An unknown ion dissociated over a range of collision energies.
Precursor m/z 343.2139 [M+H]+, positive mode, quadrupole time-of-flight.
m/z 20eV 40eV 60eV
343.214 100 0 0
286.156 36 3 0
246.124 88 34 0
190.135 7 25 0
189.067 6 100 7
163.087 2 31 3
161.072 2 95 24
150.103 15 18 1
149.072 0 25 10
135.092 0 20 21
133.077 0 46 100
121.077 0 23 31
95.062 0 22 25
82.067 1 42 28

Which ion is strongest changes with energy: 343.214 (C19H27N4O2+) at the low end, 133.077 (C8H9N2+) at the high end.
1. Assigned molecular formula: C19H26N4O2
2. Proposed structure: CC1=CCN(C(=O)C2CCC(=O)N(C3CC3)C2c2nccn2C)CC1
